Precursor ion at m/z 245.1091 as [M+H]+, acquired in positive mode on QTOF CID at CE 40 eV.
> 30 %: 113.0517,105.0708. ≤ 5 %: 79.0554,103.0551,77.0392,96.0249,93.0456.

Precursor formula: C14H14FN2O+. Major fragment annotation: 113.0517 C5H6FN2+. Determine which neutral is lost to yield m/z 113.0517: C9H8O. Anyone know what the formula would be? C14H13FN2O. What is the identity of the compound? N-(3-fluoropyridin-4-yl)-2-phenylpropanamide. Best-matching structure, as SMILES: c1cncc(F)c1NC(=O)C(C)c1ccccc1.
